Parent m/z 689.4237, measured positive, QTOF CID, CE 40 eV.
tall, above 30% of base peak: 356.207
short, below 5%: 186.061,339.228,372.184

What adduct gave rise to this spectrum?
[2M+Na]+
Formula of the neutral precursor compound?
C17H27N5O2
